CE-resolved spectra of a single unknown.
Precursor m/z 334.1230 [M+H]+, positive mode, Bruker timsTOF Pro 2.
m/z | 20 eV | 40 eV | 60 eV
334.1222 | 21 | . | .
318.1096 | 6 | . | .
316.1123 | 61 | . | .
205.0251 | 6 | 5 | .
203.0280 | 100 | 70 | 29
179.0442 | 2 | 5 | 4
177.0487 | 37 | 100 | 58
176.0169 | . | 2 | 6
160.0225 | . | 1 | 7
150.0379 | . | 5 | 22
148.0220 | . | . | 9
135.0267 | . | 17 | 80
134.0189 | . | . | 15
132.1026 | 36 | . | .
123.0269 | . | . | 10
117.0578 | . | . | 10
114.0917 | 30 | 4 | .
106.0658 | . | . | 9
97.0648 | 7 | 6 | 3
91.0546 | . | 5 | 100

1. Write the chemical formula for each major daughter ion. 316.1123 C16H18N3O2S+, 203.0280 C10H7N2OS+, 177.0487 C9H9N2S+, 132.1026 C6H14NO2+, 114.0917 C6H12NO+
2. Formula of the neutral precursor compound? C16H19N3O3S
3. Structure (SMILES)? O=C(NCC1(O)CCOCC1)Nc1ncc(-c2ccccc2)s1
